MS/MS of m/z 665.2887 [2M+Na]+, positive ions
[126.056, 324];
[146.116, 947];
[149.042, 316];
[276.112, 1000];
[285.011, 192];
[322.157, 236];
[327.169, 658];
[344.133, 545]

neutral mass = 321.1489
formula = C16H20FN3O3
smiles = O=C(NCc1ccc(C#N)c(F)c1)N1CCOC(COCC)C1
instrument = Bruker timsTOF Pro 2
collision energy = 60 eV
ccs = 234.7
